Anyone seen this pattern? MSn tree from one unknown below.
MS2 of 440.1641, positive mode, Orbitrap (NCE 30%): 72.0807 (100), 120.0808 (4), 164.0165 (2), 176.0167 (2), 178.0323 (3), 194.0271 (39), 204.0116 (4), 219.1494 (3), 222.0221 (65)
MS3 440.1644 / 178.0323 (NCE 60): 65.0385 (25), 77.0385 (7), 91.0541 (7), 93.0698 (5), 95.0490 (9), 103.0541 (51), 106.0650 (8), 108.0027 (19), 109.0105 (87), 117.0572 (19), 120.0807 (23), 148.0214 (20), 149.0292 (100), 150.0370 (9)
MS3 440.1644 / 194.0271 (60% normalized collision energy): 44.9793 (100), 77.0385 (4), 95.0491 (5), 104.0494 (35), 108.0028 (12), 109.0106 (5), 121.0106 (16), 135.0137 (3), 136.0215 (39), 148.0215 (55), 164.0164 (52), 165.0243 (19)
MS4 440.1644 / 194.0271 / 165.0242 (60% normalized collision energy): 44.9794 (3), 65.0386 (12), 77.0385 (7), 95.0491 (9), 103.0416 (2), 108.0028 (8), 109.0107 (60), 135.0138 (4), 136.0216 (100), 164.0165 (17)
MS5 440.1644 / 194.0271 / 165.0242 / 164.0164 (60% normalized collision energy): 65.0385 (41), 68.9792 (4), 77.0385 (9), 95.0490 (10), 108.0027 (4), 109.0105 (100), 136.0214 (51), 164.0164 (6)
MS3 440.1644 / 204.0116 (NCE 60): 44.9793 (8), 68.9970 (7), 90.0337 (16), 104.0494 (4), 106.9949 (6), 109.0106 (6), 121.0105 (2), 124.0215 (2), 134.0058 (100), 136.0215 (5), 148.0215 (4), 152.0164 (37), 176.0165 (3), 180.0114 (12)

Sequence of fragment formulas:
C23H26N3O4S+, minus C14H18N2O3 gives C9H8NOS+
C23H26N3O4S+, minus C14H18N2O2 gives C9H8NO2S+, minus CHO gives C8H7NOS+, minus H gives C8H6NOS+
C23H26N3O4S+, minus C13H20N2O2 gives C10H6NO2S+
- How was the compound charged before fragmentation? [M+H]+
- Empirical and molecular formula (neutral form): C23H25N3O4S
- Structure, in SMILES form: O=C(NC(Cc1ccccc1)C(=O)N1CCCC1)C(O)C(O)c1nc2ccccc2s1
